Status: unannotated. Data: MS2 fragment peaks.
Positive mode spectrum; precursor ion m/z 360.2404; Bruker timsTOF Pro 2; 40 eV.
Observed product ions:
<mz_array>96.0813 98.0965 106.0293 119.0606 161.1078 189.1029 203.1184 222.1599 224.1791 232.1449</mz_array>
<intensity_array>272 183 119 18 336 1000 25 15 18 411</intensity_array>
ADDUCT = [M+H]+
FRAGMENTS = 232.1449 C13H18N3O+, 189.1029 C11H13N2O+, 161.1078 C10H13N2+, 106.0293 C6H4NO+, 98.0965 C6H12N+, 96.0813 C6H10N+
FORMULA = C19H29N5O2
SMILES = CN1CCN(C(=O)CN2CCC(N(C)C(=O)c3ccncc3)CC2)CC1
NAME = N-methyl-N-{1-[2-(4-methylpiperazin-1-yl)-2-oxoethyl]piperidin-4-yl}pyridine-4-carboxamide
